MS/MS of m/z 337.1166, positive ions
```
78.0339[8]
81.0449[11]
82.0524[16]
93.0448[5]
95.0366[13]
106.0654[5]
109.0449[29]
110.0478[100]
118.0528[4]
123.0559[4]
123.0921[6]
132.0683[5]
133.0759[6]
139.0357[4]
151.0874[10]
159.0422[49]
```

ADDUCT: [M+H]+
FORMULA: C17H15F3N2O2
SMILES: CC1CN(C(=O)Cc2ccc(C(F)(F)F)cc2)c2cccnc2O1
INSTRUMENT: Bruker timsTOF Pro 2
COLLISION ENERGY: 60 eV
CCS: 173.1
